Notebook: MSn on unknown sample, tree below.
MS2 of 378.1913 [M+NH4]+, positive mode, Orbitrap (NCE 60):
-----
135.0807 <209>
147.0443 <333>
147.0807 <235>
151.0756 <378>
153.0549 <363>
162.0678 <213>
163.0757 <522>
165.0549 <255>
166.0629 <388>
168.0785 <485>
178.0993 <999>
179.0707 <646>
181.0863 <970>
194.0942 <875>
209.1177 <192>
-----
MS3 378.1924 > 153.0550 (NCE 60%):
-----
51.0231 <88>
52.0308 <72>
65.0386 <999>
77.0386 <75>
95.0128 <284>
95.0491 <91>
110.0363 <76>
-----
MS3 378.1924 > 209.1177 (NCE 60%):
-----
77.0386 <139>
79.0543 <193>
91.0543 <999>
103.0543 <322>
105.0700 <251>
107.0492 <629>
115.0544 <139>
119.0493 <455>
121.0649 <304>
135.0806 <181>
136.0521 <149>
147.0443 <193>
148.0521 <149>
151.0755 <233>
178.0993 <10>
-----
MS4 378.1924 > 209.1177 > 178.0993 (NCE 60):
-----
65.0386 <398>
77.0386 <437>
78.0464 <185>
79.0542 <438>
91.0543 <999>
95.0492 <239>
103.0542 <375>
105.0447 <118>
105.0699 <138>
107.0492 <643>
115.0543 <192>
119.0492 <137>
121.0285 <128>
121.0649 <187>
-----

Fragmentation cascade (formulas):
C20H28NO6+ -(C12H19NO3)-> C8H9O3+
C20H28NO6+ -(C8H11NO3)-> C12H17O3+ -(CH3O)-> C11H14O2+
formula	C20H24O6
smiles	COc1cc(C=O)ccc1OC(C)Cc1cc(OC)c(OC)c(OC)c1
name	3-methoxy-4-[1-(3,4,5-trimethoxyphenyl)propan-2-yloxy]benzaldehyde
